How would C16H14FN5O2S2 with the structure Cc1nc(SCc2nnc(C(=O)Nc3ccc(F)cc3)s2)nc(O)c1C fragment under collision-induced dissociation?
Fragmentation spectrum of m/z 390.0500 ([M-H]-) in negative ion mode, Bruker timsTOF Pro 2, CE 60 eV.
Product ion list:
154.018	2;
165.014	2;
166.020	6;
167.029	100 = C7H7N2OS-
